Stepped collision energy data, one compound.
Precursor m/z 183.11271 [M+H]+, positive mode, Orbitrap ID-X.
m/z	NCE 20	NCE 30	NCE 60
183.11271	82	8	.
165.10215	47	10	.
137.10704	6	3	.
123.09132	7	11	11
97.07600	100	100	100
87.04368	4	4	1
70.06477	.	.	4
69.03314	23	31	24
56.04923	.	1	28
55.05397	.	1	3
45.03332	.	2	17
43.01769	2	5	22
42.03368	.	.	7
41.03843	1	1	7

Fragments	165.10215 C9H13N2O+, 123.09132 C7H11N2+, 97.07600 C5H9N2+, 69.03314 C4H5O+, 45.03332 C2H5O+, 43.01769 C2H3O+
Formula	C9H14N2O2
Name	3-(3,5-dimethyl-1H-pyrazol-1-yl)butanoic acid
Smiles	Cc1cc(C)n(C(C)CC(=O)O)n1
